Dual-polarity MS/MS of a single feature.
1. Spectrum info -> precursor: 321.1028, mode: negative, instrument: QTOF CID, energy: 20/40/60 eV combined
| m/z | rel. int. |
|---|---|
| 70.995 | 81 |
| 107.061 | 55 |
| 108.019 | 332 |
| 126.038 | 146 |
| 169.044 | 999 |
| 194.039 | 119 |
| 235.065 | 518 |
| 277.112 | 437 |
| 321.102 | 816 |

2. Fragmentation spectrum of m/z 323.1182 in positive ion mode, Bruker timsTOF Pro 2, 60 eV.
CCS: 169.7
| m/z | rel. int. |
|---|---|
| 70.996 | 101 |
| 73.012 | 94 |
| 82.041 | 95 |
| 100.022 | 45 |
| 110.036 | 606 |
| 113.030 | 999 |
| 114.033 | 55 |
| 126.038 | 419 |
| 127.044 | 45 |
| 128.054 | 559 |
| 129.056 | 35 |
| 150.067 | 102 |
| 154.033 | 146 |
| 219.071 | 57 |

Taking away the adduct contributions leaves 322.1101 from 321.1028 as [M-H]-; 322.1109 from 323.1182 as [M+H]+.
Q: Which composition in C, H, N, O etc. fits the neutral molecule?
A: C14H18N4O3S
Q: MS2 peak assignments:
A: from the [M-H]- precursor, 277.112 C13H17N4OS-; 235.065 C10H11N4OS-; 169.044 C7H9N2OS-; 126.038 C6H8NS-; 108.019 C4H2N3O-
Q: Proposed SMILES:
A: O=C(Nc1ccn(C(C)(C)C(=O)O)n1)c1sc(CC)nc1C
